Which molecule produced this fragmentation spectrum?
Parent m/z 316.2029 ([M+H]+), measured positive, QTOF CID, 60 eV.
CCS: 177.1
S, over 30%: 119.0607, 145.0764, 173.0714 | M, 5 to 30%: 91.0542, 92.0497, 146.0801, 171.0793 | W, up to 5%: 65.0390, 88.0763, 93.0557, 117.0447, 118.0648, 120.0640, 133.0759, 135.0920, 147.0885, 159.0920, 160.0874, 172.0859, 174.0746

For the [M+H]+ case the neutral comes to 316.2029 - 1.0073 = 315.1956 Da.
We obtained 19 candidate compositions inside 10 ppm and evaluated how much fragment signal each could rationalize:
C11H25N9S +0.8 ppm, 28%
C18H25N3O2 +3.0 ppm, 85%
C13H26ClN7 +5.7 ppm, 26%
C11H22FN9O +7.9 ppm, 33%
C13H23F2N7 -8.5 ppm, 33%
Most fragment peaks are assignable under C18H25N3O2, so it is kept (+3.0 ppm, RDBE 8).
Main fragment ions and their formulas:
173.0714 C10H9N2O+, loss of C8H17NO
172.0859 C10H10N3+, loss of C8H16O2
160.0874 C9H10N3+, loss of C9H16O2
145.0764 C9H9N2+, loss of C9H17NO2
119.0607 C7H7N2+, loss of C11H19NO2
91.0542 C7H7+, loss of C11H19N3O2
Product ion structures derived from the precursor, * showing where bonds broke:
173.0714 *Cc1cc(=O)n2cc(C)ccc2n1
Record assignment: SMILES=COCCN(Cc1cc(=O)n2cc(C)ccc2n1)C1CCCC1; formula=C18H25N3O2
